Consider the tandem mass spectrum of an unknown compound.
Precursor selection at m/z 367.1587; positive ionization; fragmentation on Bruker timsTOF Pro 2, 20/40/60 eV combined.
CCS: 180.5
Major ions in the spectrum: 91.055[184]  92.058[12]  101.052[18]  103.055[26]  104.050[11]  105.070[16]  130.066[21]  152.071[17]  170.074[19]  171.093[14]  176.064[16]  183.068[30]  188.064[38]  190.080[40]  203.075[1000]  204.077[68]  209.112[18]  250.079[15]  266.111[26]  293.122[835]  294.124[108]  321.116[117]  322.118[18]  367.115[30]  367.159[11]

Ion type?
[M+H]+
Mass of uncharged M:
366.1503
Composition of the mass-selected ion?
C17H21F2N4O3+
Fragment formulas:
321.116 C15H15F2N4O2+, 293.122 C14H15F2N4O+, 203.075 C7H9F2N4O+, 190.080 C7H10F2N3O+, 188.064 C7H8F2N3O+
Formula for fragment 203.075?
C7H9F2N4O+
Identify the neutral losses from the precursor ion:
C2H6O (ethanol) to 321.116; C3H6O2 (C3H6O2 (methyl acetate or propionic acid)) to 293.122
What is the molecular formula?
C17H20F2N4O3
Calculate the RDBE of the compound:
9
What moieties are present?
amide; benzene ring
Write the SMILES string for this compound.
CCOC(C(=O)N1CCn2c(nn(CC(F)F)c2=O)C1)c1ccccc1
